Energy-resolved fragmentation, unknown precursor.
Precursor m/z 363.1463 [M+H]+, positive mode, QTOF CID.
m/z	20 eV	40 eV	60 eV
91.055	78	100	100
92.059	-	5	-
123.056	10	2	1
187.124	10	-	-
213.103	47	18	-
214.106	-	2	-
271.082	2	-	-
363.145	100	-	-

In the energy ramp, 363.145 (C20H19N4O3+) starts as the base peak and 91.055 (C7H7+) ends as it.
- What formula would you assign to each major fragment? 213.103 C13H13N2O+, 187.124 C12H15N2+, 123.056 C6H7N2O+, 91.055 C7H7+
- What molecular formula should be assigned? C20H18N4O3
- What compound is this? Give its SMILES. CCc1c(C(=O)Nc2ccc3oc(=O)[nH]c3c2)cnn1Cc1ccccc1
